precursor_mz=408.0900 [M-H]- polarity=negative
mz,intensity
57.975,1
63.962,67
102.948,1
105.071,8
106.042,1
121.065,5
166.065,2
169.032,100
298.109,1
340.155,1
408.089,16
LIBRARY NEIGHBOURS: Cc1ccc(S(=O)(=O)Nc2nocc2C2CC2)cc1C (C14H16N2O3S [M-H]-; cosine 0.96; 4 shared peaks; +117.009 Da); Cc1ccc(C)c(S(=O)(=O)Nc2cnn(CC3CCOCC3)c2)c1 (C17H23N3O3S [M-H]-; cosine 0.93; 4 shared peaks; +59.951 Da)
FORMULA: C22H19NO5S
PRECURSOR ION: C22H18NO5S-
FRAGMENTS: 169.032 C8H9O2S-, 105.071 C8H9-, 63.962 O2S-
SMILES: CCc1ccc(S(=O)(=O)Nc2cc3c(C(=O)O)c(C)oc3c3ccccc23)cc1
INSTRUMENT: Orbitrap ID-X, MSn scans merged into one pseudo-MS2
COLLISION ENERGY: NCE 20/40/45/60 merged
